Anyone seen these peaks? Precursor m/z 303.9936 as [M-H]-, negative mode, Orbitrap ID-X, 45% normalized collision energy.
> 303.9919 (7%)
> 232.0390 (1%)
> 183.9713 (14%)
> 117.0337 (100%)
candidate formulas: C15H9Cl2NO2 (-0.5 ppm), C10H8FNO7S (+1.1 ppm), C12H5FN3O4P (+2.3 ppm), C9H6F3N5S2 (-2.6 ppm); 31 CHNOPSFCl formulas within 5 ppm
formula: C15H9Cl2NO2
precursor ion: C15H8Cl2NO2-
smiles: O=c1cc(Nc2cc(Cl)cc(Cl)c2)c2ccccc2o1
